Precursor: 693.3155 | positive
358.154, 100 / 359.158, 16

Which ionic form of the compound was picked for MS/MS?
[2M+Na]+
Formula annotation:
C20H21N3O2
What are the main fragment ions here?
358.154 C20H21N3NaO2+
Instrument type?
Bruker timsTOF Pro 2
CE:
20 eV
CCS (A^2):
261.5
